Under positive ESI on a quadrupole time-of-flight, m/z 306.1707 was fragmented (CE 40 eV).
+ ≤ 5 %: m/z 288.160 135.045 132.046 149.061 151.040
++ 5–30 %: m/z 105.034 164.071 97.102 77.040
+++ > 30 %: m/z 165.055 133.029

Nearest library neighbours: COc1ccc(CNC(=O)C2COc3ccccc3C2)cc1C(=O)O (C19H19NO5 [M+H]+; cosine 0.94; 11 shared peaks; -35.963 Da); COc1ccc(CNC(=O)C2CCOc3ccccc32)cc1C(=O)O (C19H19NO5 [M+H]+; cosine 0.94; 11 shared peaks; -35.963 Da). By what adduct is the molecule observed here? [M+H]+. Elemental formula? C17H23NO4. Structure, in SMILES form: COc1ccc(CNC(=O)C2CCCC(C)C2)cc1C(=O)O.
